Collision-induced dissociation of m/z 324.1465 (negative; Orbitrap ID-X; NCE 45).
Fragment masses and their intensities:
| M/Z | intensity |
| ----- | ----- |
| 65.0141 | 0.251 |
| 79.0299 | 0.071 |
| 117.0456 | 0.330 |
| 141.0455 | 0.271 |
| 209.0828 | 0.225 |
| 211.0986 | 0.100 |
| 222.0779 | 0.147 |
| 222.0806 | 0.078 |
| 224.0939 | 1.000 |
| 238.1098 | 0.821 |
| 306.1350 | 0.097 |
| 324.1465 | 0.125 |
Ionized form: [M-H]-
Which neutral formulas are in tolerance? C9H20F5N5O2 (+0.2 ppm), C17H19N5O2 (-0.3 ppm), C14H28FNO2S2 (-2.4 ppm); 15 CHNOPSFCl formulas within 5 ppm
Formula: C17H19N5O2
Formula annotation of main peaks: 306.1350 C17H16N5O-, 238.1098 C13H12N5-, 224.0939 C12H10N5-, 222.0779 C12H8N5-, 211.0986 C12H11N4-, 209.0828 C12H9N4-
What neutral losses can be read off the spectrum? H2O (water) to 306.1350
Structure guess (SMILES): Cc1nc(NCC2(O)CCOC2)c2cnn(-c3ccccc3)c2n1
